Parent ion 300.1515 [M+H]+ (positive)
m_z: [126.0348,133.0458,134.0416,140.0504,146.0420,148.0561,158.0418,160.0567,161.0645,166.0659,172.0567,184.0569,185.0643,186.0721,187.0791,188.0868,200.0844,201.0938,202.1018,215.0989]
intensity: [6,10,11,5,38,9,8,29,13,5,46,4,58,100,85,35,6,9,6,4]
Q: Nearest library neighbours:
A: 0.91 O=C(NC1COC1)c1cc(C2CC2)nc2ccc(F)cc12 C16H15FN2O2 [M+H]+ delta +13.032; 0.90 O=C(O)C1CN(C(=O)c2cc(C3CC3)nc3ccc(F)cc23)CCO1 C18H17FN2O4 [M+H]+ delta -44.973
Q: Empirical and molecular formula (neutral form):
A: C17H18FN3O
Q: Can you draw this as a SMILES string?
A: NC1CCN(C(=O)c2cc(C3CC3)nc3ccc(F)cc23)C1
Q: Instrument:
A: Bruker timsTOF Pro 2
Q: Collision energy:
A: 60 eV
Q: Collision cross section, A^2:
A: 172.7
